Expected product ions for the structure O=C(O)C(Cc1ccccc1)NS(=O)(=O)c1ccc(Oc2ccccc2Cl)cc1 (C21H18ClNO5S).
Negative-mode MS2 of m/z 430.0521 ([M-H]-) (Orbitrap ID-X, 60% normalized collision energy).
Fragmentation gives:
126.9950,100[C6H4ClO-]  203.0261,43[C12H8ClO-]  281.9989,31[C12H9ClNO3S-]  266.9880,28[C12H8ClO3S-]  63.9619,6[O2S-]  167.0495,5[C12H7O-]  93.0340,5[C6H5O-]  219.0211,5  72.0085,3[C2H2NO2-]  247.0159,3  79.9806,2[H2NO2S-]
